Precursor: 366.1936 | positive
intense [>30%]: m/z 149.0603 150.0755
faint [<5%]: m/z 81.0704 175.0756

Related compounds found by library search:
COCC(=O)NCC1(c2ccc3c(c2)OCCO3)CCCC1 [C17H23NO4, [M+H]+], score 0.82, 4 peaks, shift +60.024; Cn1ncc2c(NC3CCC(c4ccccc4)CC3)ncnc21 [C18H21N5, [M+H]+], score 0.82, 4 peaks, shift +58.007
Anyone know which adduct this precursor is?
[M+H]+
Possible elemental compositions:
C18H28N3O3P (-1.4 ppm), C20H23N5O2 (+3.1 ppm), C17H24F5N3 (-7.4 ppm); 40 CHNOPSFCl formulas within 10 ppm
Neutral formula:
C20H23N5O2
Groups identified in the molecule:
benzene ring; pyrazole; pyrimidine
Translate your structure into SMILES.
Cn1ncc2c(NCC3(c4ccc5c(c4)OCCO5)CCCC3)ncnc21
Instrument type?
Bruker timsTOF Pro 2
CE:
40 eV
CCS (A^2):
183.3
